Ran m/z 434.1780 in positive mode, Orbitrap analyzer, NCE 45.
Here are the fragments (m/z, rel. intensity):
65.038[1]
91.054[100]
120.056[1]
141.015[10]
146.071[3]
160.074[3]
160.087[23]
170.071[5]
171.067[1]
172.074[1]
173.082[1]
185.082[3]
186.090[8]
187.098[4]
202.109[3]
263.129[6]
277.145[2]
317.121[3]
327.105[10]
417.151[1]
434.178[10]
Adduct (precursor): [M+H]+. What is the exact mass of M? 433.1714. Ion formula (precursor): C24H22F2N5O+. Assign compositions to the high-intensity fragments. 160.087 C9H10N3+, 141.015 C7H3F2O+, 91.054 C7H7+. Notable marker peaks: 91.054 = benzyl/tropylium. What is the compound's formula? C24H21F2N5O. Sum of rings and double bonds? 16. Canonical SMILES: O=C(c1cc(F)ccc1F)N1CCC2(C1)Nc1cccnc1N=C2NCc1ccccc1.
